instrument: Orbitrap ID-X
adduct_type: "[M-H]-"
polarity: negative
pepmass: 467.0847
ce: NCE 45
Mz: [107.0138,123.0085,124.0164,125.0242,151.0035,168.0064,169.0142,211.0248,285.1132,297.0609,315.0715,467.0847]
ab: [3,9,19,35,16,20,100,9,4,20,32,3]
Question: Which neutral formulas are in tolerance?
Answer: C17H12F4N8O4 (+0.5 ppm), C20H20O13 (+3.4 ppm), C22H24Cl2FN2O2P (-3.6 ppm), C19H27ClFO6PS (-4.0 ppm); 219 CHNOPSFCl formulas within 5 ppm
Question: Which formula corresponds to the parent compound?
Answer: C20H20O13
Question: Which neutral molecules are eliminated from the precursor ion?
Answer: C7H4O4 (a galloyl unit) to 315.0715
Question: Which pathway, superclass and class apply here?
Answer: Shikimates and Phenylpropanoids > Phenolic acids (C6-C1) > Gallotannins
Question: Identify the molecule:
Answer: Ginnalin a
Question: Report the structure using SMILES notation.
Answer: O=C(OCC1OCC(OC(=O)c2cc(O)c(O)c(O)c2)C(O)C1O)c1cc(O)c(O)c(O)c1
Question: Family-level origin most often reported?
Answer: Sapindaceae
